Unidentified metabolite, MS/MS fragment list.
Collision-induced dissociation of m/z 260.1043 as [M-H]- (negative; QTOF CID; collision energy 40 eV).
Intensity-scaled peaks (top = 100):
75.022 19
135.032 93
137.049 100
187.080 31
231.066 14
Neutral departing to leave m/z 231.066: C2H5. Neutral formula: C13H15N3O3. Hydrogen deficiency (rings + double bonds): 8. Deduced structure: O=C(Nc1ccc(OCC)c(CO)c1)c1cc[nH]n1.
